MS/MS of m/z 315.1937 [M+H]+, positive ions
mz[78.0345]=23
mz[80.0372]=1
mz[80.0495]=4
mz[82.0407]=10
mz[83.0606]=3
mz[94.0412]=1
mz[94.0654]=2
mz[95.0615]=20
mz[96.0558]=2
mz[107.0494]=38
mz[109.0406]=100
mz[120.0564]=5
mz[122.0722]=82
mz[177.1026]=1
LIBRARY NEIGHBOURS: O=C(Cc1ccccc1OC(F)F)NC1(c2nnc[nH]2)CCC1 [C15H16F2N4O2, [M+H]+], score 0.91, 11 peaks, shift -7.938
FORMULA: C16H22N6O
SMILES: Cc1cc(C(=O)NC2(c3nnc[nH]3)CCC2)nn1C(C)C1CC1
NAME: 1-(1-cyclopropylethyl)-5-methyl-N-[1-(4H-1,2,4-triazol-3-yl)cyclobutyl]-1H-pyrazole-3-carboxamide
INSTRUMENT: Bruker timsTOF Pro 2
COLLISION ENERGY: 60 eV
CCS: 179.8
